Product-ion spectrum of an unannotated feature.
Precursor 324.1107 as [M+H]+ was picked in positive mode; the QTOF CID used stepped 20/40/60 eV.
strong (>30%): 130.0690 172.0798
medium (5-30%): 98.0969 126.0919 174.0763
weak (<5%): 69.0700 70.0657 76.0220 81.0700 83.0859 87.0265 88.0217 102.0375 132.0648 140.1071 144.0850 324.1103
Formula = C11H16F3N5OS
Name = 1-(2-methylpiperidin-1-yl)-2-{[1-(2,2,2-trifluoroethyl)-1H-1,2,3,4-tetrazol-5-yl]sulfanyl}ethan-1-one
Smiles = CC1CCCCN1C(=O)CSc1nnnn1CC(F)(F)F
